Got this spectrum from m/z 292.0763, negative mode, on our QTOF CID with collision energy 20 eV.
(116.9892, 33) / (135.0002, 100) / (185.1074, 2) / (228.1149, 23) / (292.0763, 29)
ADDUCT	[M-H]-
FORMULA	C13H15N3O3S
FRAGMENTS	116.9892 C3H3NO2S-
GROUPS	amide, sulfone, benzene ring, pyrazole
SMILES	CC(C(N)=O)S(=O)(=O)Cc1ccc(-n2cccn2)cc1
